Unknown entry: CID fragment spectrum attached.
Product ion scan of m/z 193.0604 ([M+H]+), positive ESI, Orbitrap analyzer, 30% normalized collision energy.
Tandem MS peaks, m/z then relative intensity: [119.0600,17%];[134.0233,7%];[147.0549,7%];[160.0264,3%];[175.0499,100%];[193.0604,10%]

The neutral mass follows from [M+H]+ as 193.0604 - 1.0073 = 192.0531 Da.
Tolerance 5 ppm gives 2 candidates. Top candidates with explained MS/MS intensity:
C7H10F2N2S -0.8 ppm, 0%
C9H8N2O3 -1.9 ppm, 100%
Peak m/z 175.0499 is consistent with C9H7N2O2+, a subformula of C9H8N2O3 but not of C7H10F2N2S.
Scoring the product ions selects C9H8N2O3 (mass error -1.9 ppm, RDBE 7).
Fragment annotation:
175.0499 C9H7N2O2+, loss of water (H2O)
160.0264 C8H4N2O2+, loss of CH5O
147.0549 C8H7N2O+, loss of formic acid (or H2O + CO) (CH2O2)
119.0600 C7H7N2+, loss of C2H2O3
Parts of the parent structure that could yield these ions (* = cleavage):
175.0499 *C(=O)c1occc1-c1cnn(C)c1
160.0264 *C(=O)c1occc1-c1cnn(*)c1
147.0549 *c1occc1-c1cnn(C)c1
Result: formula C9H8N2O3, SMILES Cn1cc(-c2ccoc2C(=O)O)cn1
